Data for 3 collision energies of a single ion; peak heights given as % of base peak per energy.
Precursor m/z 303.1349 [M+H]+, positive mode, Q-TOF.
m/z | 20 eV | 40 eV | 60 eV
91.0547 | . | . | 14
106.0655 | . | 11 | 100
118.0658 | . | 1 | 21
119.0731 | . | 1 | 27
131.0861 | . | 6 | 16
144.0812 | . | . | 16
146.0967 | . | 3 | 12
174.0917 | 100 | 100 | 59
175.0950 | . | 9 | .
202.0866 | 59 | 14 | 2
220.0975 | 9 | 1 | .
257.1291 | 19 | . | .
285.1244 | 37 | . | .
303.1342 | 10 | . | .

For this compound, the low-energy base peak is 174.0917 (C11H12NO+) and the high-energy base peak is 106.0655 (C7H8N+).
Molecular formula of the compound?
C16H18N2O4
Report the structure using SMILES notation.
O=C(Cc1ccc(N2CCCC2=O)cc1)NC1(C(=O)O)CC1
